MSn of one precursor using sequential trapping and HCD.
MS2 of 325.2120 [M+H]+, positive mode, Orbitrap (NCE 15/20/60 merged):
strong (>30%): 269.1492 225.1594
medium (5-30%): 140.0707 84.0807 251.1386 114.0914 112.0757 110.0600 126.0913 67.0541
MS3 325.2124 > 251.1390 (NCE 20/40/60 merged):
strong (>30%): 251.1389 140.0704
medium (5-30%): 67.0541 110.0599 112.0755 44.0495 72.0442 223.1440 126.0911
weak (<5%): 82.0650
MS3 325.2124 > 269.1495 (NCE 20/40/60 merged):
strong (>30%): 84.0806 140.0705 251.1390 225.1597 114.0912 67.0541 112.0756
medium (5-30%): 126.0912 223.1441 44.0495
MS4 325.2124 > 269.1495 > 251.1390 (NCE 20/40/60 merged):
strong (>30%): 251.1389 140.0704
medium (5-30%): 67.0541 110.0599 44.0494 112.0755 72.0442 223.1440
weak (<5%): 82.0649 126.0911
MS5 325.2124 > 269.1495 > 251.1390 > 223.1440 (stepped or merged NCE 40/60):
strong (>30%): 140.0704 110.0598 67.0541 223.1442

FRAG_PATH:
C17H29N2O4+ -(C4H10O)-> C13H19N2O3+
C17H29N2O4+ -(C4H8)-> C13H21N2O4+ -(H2O)-> C13H19N2O3+ -(CO)-> C12H19N2O2+
Candidate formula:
C17H28N2O4
Assigned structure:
CC(C)(C)OC(=O)N1CCCC(C(=O)N2CC3COCC3C2)C1
